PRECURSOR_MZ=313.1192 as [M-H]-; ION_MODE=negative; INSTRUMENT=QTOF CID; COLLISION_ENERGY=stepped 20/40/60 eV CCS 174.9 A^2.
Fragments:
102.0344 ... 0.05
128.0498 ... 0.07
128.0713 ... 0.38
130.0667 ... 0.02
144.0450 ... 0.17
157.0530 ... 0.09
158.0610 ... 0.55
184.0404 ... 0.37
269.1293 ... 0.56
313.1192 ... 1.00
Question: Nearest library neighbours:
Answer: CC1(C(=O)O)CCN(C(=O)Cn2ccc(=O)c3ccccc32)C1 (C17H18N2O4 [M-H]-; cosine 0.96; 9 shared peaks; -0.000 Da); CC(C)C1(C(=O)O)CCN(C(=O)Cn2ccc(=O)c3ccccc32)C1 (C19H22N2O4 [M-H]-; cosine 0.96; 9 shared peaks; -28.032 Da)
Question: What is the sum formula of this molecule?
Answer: C17H18N2O4
Question: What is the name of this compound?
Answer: 1-[2-(4-oxo-1,4-dihydroquinolin-1-yl)acetyl]piperidine-3-carboxylic acid
Question: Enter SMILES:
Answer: c1cccc2c(=O)ccn(CC(=O)N3CCCC(C(=O)O)C3)c12
